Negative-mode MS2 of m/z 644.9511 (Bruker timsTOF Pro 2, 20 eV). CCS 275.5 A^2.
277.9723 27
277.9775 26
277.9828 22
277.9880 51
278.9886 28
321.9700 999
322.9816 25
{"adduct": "[2M-H]-", "formula": "C11H11Cl2NO4S"}
